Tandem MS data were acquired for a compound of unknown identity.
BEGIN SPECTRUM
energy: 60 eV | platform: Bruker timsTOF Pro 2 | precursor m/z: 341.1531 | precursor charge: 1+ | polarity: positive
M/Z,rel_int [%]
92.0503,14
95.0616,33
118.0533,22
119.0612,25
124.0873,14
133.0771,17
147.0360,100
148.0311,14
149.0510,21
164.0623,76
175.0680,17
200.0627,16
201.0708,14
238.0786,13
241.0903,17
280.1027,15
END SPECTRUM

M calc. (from [M+H]+): 341.1531 - 1.0073 = 340.1458 Da
Considering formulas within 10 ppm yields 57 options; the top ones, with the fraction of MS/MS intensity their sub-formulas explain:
C14H18F2N6O2 -0.3 ppm, 93%
C15H22FN4O2P -1.8 ppm, 97%
C17H17FN6O +3.0 ppm, 100%
The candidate C17H17FN6O wins on explained fragment intensity; error +3.0 ppm, RDBE 12.
Identify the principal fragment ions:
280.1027 C15H11FN5+, loss of C2H7NO
241.0903 C13H10FN4+, loss of C4H8N2O
200.0627 C11H7FN3+, loss of C6H11N3O
175.0680 C10H8FN2+, loss of C7H10N4O
164.0623 C8H7FN3+, loss of C9H11N3O
149.0510 C8H6FN2+, loss of C9H12N4O
147.0360 C8H4FN2+, loss of C9H14N4O
Note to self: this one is Cn1nccc1C1NC(=O)CCC1Nc1ncnc2ccc(F)cc12, C17H17FN6O.
